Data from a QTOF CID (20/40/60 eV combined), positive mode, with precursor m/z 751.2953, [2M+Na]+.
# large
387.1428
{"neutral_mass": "364.1535", "formula": "C20H20N4O3", "precursor_ion": "C40H40N8NaO6+", "fragments": "387.1428 C20H20N4NaO3+"}
